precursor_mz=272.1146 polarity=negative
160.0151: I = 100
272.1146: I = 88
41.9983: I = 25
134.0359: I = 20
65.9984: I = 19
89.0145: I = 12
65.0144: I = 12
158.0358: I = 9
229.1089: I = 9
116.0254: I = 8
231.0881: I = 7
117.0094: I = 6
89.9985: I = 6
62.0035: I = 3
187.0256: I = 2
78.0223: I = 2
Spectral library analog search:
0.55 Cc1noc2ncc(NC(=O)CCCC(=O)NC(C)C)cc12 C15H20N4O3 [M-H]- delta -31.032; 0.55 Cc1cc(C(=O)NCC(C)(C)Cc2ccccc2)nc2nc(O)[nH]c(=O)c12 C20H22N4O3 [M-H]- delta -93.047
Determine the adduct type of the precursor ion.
[M-H]-
What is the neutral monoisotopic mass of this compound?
273.1226
Formulas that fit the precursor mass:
C13H23NOS2 (-0.8 ppm), C13H15N5O2 (-2.6 ppm), C10H21F2NO3S (+3.1 ppm), C6H20FN7S2 (+4.8 ppm); 9 CHNOPSFCl formulas within 5 ppm
What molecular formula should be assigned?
C13H15N5O2
Key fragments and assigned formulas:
231.0881 C11H11N4O2-, 158.0358 C8H4N3O-, 134.0359 C6H4N3O-, 116.0254 C6H2N3-, 89.0145 C5HN2-, 65.9984 C3NO-, 65.0144 C3HN2-, 41.9983 CNO-
Losses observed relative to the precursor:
C2H3N (acetonitrile) to 231.0881
2D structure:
Cc1noc(-c2ccc(NC(=O)N3CCCC3)cn2)n1
Instrument:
Orbitrap ID-X, MSn scans merged into one pseudo-MS2
Which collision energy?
merged NCE 20/40/45/60
